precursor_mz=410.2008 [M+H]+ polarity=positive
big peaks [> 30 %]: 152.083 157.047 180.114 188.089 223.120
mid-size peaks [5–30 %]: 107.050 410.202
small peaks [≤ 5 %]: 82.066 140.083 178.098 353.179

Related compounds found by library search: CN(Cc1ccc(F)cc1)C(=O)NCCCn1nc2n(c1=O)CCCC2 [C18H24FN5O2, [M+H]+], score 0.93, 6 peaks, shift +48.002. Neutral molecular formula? C19H25F2N5O3. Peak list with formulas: 188.089 C9H12F2NO+; 157.047 C8H7F2O+. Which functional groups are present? urea; benzene ring. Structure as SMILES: CN(Cc1ccc(OC(F)F)cc1)C(=O)NCCCn1nc2n(c1=O)CCCC2. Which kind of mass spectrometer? Bruker timsTOF Pro 2. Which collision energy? 20/40/60 eV combined. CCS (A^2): 196.9.
